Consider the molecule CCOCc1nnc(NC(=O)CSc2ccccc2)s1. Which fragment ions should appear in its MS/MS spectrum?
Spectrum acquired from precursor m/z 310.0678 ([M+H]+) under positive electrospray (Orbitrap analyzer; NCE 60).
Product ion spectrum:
MAJOR [>30%] | 58.9948 [C2H3S+], 114.0118 [C3H4N3S+], 123.0261 [C7H7S+], 160.0539 [C5H10N3OS+]
MODERATE [5-30%] | 43.0289, 44.9792 [CHS+], 59.0489 [C3H7O+], 59.9900 [CH2NS+], 75.0008
MINOR [<5%] | 41.0384 [C3H5+], 71.9900 [C2H2NS+], 102.0118 [C2H4N3S+]
